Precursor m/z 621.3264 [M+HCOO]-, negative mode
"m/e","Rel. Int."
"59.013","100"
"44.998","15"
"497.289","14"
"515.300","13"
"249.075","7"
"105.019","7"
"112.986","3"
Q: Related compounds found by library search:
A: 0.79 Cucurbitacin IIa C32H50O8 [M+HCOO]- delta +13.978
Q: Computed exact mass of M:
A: 576.3298
Q: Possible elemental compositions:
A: C33H49FO5S (-0.5 ppm), C28H50ClFN4O3S (+1.0 ppm), C20H49ClN10O5S (-2.5 ppm), C32H48O9 (-2.8 ppm), C25H54ClN2O8P (-4.2 ppm); 141 CHNOPSFCl formulas within 5 ppm
Q: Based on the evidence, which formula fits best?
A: C32H48O9
Q: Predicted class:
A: Steroids and steroid derivatives / Steroid lactones
Q: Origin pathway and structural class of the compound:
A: Terpenoids > Steroids > Cardenolides
Q: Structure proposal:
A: COC1CC(OC2CCC3(C)C(CCC4C3CCC3(C)C(C5=CC(=O)OC5)C(OC(C)=O)CC43O)C2)OC(C)C1O
Q: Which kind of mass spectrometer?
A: Orbitrap ID-X
Q: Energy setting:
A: 20% (normalized)
